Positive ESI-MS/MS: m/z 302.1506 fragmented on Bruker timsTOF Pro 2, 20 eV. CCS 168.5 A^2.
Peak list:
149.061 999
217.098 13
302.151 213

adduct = [M+H]+
neutral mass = 301.1426
formula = C16H19N3O3
smiles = OC1CC(NCc2cccc3c2OCCO3)C1n1cccn1
